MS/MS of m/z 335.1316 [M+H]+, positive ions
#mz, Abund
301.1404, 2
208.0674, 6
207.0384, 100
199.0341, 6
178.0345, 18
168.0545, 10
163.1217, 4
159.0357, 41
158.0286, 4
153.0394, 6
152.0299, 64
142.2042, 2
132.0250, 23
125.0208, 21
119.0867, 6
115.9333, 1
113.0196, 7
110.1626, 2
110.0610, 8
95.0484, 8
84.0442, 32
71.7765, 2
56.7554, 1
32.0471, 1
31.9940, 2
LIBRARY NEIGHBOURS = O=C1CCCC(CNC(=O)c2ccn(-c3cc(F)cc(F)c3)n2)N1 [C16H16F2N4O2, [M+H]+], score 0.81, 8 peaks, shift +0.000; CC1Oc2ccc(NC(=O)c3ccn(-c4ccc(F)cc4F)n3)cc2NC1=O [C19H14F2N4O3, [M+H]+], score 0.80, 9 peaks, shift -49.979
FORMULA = C16H16F2N4O2
FRAGMENTS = 207.0384 C10H5F2N2O+; 159.0357 C9H4FN2+; 84.0442 C4H6NO+
SMILES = O=C1CCC(NC(=O)c2ccn(-c3cc(F)cc(F)c3)n2)CCN1
NAME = 1-(3,5-difluorophenyl)-N-(7-oxoazepan-4-yl)-1H-pyrazole-3-carboxamide
INSTRUMENT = Bruker timsTOF Pro 2
COLLISION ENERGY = 60 eV
CCS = 210.2
